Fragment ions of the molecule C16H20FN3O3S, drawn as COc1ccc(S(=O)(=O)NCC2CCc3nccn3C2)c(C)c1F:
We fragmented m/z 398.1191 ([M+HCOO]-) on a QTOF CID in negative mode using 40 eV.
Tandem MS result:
s [above 30% of base peak]: [216.0141 [C8H7FNO3S-] / 352.1128 [C16H19FN3O3S-]]
m [5-30%]: [140.0276 / 152.0524 / 187.9947 / 218.0305 [C8H9FNO3S-] / 337.0919]
w [below 5%]: [203.0063]
